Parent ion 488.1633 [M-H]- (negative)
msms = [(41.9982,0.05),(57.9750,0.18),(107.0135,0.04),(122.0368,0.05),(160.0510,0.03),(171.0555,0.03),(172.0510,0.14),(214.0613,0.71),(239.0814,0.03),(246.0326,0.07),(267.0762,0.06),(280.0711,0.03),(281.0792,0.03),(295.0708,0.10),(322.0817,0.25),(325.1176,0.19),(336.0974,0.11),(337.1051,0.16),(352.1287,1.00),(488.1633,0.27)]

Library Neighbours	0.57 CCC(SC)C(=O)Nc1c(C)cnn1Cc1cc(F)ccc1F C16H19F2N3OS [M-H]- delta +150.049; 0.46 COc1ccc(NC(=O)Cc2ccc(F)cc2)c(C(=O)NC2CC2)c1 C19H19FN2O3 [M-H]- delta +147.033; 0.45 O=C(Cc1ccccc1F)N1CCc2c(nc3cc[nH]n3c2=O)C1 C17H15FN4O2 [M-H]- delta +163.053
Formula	C27H27N3O4S
Precursor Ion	C27H26N3O4S-
Smiles	COc1ccc(C2C3=C(CCCC3=O)Nc3[nH]c(SCc4ccc(C)cc4)nc(=O)c32)cc1OC
Instrument	Orbitrap ID-X, MSn scans merged into one pseudo-MS2
Collision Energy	merged NCE 20/40/45/60
